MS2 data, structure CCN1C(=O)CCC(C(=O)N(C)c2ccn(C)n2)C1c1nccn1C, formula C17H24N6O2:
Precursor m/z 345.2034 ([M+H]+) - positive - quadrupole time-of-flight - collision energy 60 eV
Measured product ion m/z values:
83.0604 18 C4H7N2+
95.0606 19 C5H7N2+
110.0718 59 C5H8N3+
133.0767 100 C8H9N2+
135.0923 19 C8H11N2+
152.0714 25 C8H10NO2+
161.0719 24 C9H9N2O+
176.0825 40 C9H10N3O+
CCS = 177.5
